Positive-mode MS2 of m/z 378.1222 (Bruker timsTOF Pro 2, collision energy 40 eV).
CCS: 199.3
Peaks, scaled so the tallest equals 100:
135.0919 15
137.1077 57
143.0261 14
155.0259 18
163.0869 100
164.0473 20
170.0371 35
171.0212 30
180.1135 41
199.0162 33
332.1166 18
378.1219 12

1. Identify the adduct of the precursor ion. [M+H]+
2. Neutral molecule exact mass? 377.1142
3. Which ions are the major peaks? 180.1135 C9H14N3O+; 163.0869 C9H11N2O+; 137.1077 C8H13N2+
4. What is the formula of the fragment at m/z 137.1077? C8H13N2+
5. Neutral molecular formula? C18H20ClN3O4
6. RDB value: 10
7. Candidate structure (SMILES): COc1ccc(C(NC(=O)c2cnn3c2CC(C)CC3)C(=O)O)cc1Cl
